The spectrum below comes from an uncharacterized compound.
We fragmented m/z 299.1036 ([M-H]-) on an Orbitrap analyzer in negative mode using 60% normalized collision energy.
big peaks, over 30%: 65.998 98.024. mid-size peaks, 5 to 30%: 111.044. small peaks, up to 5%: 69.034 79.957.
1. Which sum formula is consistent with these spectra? C16H16N2O4
2. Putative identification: methyl 2-amino-5-oxo-4-pyridin-3-yl-4,6,7,8-tetrahydrochromene-3-carboxylate
3. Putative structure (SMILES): COC(=O)C1=C(N)OC2=C(C(=O)CCC2)C1c1cccnc1
